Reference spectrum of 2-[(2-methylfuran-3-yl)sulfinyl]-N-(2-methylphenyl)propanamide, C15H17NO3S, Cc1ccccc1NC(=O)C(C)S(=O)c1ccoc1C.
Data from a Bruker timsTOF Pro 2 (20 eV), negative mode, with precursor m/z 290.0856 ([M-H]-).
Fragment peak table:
106.0675 (128, C7H8N-), 160.0764 (999, C10H10NO-), 186.0911 (25), 209.0500 (257, C10H11NO2S-)
